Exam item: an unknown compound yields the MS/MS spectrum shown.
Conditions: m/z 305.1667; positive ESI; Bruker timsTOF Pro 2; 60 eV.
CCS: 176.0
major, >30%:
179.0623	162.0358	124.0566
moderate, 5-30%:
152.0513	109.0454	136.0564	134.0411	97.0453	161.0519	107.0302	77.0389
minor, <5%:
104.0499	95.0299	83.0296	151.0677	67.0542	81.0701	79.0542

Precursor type [M+H]+; M(neutral) = 305.1667 - 1.0073 = 304.1594 Da.
Within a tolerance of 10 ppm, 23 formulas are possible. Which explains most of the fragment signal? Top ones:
C17H21FN2O2 +2.4 ppm, 100%
C20H20N2O +6.1 ppm, 57%
C10H18F2N8O +7.4 ppm, 47%
C12H24N4O3S +8.3 ppm, 53%
m/z 109.0454: C7H6F+ (C17H21FN2O2); unassigned (C20H20N2O).
Consensus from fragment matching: C17H21FN2O2 (+2.4 ppm error, RDBE 8).
Diagnostic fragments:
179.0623 C9H8FN2O+, loss of C8H14O
162.0358 C9H5FNO+, loss of C8H17NO
161.0519 C9H6FN2+, loss of C8H16O2
109.0454 C7H6F+, loss of C10H16N2O2; fluorobenzyl
77.0389 C6H5+, loss of C11H17FN2O2; phenyl
Structural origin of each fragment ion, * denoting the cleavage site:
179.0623 *n1cnc2cc(F)c(C)cc2c1=O
Top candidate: 3-(3-cyclopentyl-2-hydroxypropyl)-7-fluoro-6-methyl-3,4-dihydroquinazolin-4-one, C17H21FN2O2, SMILES Cc1cc2c(=O)n(CC(O)CC3CCCC3)cnc2cc1F
